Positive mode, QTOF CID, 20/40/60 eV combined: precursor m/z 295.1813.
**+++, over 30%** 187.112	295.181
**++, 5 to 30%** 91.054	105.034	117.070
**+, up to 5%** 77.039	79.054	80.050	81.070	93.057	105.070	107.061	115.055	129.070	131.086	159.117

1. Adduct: [M+H]+
2. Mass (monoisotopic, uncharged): 294.1732
3. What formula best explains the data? C19H22N2O
4. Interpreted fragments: 187.112 C13H15O+, 117.070 C9H9+, 105.070 C8H9+, 105.034 C7H5O+, 91.054 C7H7+
5. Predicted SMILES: O=C(NCc1ccncc1)c1ccc(C2CCCCC2)cc1
6. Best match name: 4-cyclohexyl-N-[(pyridin-4-yl)methyl]benzamide
